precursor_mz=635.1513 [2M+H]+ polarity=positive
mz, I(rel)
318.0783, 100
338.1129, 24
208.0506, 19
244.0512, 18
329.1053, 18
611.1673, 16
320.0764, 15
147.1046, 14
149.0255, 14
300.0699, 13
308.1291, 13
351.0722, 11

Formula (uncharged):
C16H15NO4S
Major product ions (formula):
318.0783 C16H16NO4S+, 300.0699 C16H14NO3S+, 147.1046 C10H13N+
What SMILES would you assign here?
c1ccc(C(=O)N2CCOC(c3ccsc3)C2)cc1C(=O)O
Which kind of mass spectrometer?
Bruker timsTOF Pro 2
CE:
20/40/60 eV combined
Collision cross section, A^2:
236.8
